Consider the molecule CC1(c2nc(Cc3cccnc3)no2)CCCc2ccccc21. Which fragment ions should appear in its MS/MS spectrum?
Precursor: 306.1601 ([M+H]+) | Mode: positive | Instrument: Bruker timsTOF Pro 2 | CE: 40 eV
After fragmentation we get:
msms = [(119.0610,100),(145.1018,67),(306.1614,25),(93.0578,20),(117.0705,13),(135.0560,10),(92.0500,8),(134.0721,5),(130.0779,4),(91.0548,4),(291.1372,3),(105.0706,3),(129.0705,3),(143.0863,2),(118.0531,2)]
